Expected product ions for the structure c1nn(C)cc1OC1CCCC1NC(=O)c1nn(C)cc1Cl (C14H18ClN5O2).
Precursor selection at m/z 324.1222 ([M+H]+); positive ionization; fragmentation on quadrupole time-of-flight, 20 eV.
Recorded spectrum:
low abundance (up to 5%): 99.0558 [C4H7N2O+] 165.1025 [C9H13N2O+]
less abundant (5 to 30%): 160.0276 [C5H7ClN3O+]
abundant (over 30%): 143.0011 [C5H4ClN2O+] 226.0746 [C10H13ClN3O+] 324.1227 [C14H19ClN5O2+]
